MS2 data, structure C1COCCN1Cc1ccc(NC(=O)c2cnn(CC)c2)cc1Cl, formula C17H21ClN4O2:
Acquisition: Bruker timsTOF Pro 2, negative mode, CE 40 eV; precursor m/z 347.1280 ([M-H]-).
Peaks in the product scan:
67.030: 0.123 C3H3N2-
95.061: 1.000 C5H7N2-
138.011: 0.240 C7H5ClN-
225.080: 0.778 C11H14ClN2O-
249.080: 0.020
261.067: 0.646
347.127: 0.109 C17H20ClN4O2-
Collision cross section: 193.9
